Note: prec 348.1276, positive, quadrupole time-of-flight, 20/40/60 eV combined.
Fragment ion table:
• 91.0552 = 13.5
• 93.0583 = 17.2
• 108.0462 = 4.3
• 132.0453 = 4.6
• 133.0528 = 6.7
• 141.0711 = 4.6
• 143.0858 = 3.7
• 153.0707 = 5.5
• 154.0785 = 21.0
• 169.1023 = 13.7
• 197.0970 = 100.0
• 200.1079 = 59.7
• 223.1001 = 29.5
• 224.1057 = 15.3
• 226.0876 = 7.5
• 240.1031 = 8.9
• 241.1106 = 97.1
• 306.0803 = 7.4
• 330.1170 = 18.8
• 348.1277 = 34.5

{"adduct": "[M+H]+", "formula": "C18H21NO4S", "name": "N-[4-(3-methylphenoxy)phenyl]-2-(propane-2-sulfonyl)acetamide", "smiles": "C(C(=O)Nc1ccc(Oc2cccc(C)c2)cc1)S(=O)(=O)C(C)C"}
